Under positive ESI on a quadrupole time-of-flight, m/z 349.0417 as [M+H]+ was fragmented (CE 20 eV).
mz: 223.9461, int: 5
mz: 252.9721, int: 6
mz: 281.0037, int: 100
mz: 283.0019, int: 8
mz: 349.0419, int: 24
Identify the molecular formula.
C13H13BrN6O
Annotate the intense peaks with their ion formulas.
281.0037 C10H10BrN4O+, 252.9721 C8H6BrN4O+, 223.9461 C7H3BrN3O+
Proposed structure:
O=C(NCCCn1ccnc1)c1cc2ncc(Br)cn2n1
